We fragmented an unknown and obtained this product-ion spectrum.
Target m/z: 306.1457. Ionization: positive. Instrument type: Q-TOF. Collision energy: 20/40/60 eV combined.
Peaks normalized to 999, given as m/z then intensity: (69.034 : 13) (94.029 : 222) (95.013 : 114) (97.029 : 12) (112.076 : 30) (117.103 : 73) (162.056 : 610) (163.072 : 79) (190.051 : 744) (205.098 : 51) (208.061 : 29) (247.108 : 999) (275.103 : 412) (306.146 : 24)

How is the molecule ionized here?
[M+H]+
Formula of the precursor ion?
C15H20N3O4+
Which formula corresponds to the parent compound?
C15H19N3O4
Proposed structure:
c1(CC(=O)N(CC)CC(=O)NC)nc(-c2ccco2)oc1C
